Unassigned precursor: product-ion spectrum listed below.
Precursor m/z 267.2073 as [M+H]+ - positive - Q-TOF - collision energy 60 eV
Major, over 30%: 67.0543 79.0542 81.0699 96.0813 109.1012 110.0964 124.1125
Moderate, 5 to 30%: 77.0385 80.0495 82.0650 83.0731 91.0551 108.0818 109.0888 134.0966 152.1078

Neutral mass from [M+H]+: 267.2073 - 1.0073 = 266.2000 Da.
At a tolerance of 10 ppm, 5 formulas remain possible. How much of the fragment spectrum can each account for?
C8H26N8S -0.3 ppm, 6%
C12H27FN2O3 -2.1 ppm, 7%
C15H26N2O2 +2.2 ppm, 100%
C8H23FN8O +8.0 ppm, 22%
Most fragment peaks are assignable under C15H26N2O2, so it is kept (+2.2 ppm, RDBE 4).
Breaking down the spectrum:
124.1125 C8H14N+, loss of C7H13NO2
96.0813 C6H10N+, loss of C9H17NO2
81.0699 C6H9+, loss of C9H18N2O2
79.0542 C6H7+, loss of C9H20N2O2
67.0543 C5H7+, loss of C10H20N2O2
Suggested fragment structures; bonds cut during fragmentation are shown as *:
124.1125 *N1CCCC2CCCC21
81.0699 *CC1CCCC1*
79.0542 *CC1CCCC1*
67.0543 *C1CCCC1*
The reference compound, C1CCC2C1CCCN2C(=O)NCCC1CCCO1, has the formula C15H26N2O2.
